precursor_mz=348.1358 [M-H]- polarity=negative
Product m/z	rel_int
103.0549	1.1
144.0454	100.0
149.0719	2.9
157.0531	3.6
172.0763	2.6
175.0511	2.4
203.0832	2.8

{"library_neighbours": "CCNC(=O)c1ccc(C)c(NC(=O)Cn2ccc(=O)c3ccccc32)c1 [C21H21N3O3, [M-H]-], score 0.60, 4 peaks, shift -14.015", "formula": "C20H19N3O3", "fragments": "157.0531 C10H7NO-; 144.0454 C9H6NO-", "groups": "amide, benzene ring, pyridine", "smiles": "Cc1ccc(NC(=O)C(C)n2ccc3ccccc3c2=O)cc1C(N)=O", "instrument": "Bruker timsTOF Pro 2", "collision_energy": "40 eV", "ccs": "192.0"}
